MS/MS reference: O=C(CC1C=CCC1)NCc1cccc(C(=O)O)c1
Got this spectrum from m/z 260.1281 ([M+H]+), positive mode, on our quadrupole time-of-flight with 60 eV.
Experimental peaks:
| mz | norm. int. | assignment |
| :--- | :--- | :--- |
| 65.039 | 5 | C5H5+ |
| 77.039 | 100 | C6H5+ |
| 79.055 | 25 | C6H7+ |
| 89.039 | 26 | C7H5+ |
| 91.055 | 17 | C7H7+ |
| 107.050 | 29 | C7H7O+ |
| 117.034 | 6 | C8H5O+ |
| 133.028 | 3 | C8H5O2+ |
| 135.044 | 50 | C8H7O2+ |
